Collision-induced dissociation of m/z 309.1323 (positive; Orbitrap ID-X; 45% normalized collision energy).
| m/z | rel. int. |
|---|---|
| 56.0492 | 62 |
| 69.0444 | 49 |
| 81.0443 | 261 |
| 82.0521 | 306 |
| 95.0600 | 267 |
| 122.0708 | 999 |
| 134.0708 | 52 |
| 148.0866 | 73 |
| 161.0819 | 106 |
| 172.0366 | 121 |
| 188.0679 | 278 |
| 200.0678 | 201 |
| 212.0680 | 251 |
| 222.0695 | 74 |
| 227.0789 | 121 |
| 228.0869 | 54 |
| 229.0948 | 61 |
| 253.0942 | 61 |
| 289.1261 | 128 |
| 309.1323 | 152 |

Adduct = [M+H]+
Neutral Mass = 308.1249
Precursor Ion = C15H16F3N4+
Fragments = 289.1261 C15H15F2N4+, 212.0680 C11H9F3N+, 200.0678 C10H9F3N+, 188.0679 C9H9F3N+, 172.0366 C8H5F3N+, 122.0708 C6H8N3+, 82.0521 C4H6N2+, 81.0443 C4H5N2+
Neutral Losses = FH (hydrogen fluoride) to 289.1261
Formula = C15H15F3N4
Rdbe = 9
Groups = aniline nitrogen; benzene ring; piperazine; trifluoromethyl
Smiles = FC(F)(F)c1cccc(N2CCN(c3cnccn3)CC2)c1
